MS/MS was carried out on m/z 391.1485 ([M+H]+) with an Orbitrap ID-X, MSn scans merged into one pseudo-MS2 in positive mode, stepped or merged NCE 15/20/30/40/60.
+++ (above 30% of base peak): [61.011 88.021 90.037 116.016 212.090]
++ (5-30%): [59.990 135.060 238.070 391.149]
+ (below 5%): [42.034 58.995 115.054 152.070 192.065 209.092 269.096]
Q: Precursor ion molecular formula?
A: C20H24FN2O3S+
Q: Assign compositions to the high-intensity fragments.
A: 212.090 C11H15FNS+; 116.016 C4H6NOS+; 90.037 C3H8NS+; 88.021 C3H6NS+; 61.011 C2H5S+
Q: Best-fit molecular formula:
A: C20H23FN2O3S
Q: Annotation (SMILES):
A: COc1ccc(NC(=O)N2CCSC(c3ccccc3F)CC2)cc1OC
Q: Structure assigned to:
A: N-(3,4-dimethoxyphenyl)-7-(2-fluorophenyl)-1,4-thiazepane-4-carboxamide
